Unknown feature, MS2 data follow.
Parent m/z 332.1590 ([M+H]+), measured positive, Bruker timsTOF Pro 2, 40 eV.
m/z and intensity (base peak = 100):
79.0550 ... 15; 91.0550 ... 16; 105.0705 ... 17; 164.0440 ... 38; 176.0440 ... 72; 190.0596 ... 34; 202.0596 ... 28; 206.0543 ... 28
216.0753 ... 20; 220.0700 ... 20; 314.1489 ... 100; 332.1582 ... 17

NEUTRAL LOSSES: H2O (water) to 314.1489
FORMULA: C15H20F3N3O2
SMILES: OCC1CCC2(CCOCC2)CN1c1nccc(C(F)(F)F)n1
